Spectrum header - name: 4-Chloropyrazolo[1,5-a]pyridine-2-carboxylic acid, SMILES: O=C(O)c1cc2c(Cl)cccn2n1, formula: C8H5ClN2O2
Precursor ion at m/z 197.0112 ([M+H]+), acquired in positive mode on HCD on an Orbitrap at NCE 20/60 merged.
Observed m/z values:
86.0032:17
90.0335:4
96.9837:2
106.9999:6
116.0367:26 (C7H4N2+)
123.9946:30
137.0016:2
142.0053:3
169.0164:8 (C7H6ClN2O+)
179.0008:6 (C8H4ClN2O+)
197.0112:100 (C8H6ClN2O2+)
